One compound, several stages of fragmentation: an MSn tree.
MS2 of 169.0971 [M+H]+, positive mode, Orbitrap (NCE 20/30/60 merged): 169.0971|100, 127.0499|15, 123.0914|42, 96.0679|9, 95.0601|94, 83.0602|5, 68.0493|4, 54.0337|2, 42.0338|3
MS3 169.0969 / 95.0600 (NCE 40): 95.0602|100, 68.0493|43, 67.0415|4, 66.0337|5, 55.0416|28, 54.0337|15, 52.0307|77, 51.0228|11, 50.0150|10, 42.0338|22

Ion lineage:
C8H13N2O2+, minus C3H6O2 gives C5H7N2+
FORMULA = C8H12N2O2
SMILES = C(c1ccnn1C)C(C)C(=O)O
